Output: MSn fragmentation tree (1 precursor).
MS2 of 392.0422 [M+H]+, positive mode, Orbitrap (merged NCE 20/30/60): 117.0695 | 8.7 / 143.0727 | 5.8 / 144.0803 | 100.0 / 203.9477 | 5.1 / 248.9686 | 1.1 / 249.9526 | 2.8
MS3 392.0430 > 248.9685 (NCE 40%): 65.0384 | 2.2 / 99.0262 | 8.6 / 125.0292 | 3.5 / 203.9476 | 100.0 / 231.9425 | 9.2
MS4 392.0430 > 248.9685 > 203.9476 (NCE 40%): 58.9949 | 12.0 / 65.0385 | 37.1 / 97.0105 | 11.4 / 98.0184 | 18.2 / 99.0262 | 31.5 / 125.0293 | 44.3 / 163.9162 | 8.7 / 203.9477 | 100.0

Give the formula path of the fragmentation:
C17H19BrN3OS+ -(C10H9N)-> C7H10BrN2OS+ -(CH3NO)-> C6H7BrNS+
{"formula": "C17H18BrN3OS", "class": "Indoles", "smiles": "CC(C)c1sc(Br)nc1C(=O)NCCc1c[nH]c2ccccc12"}
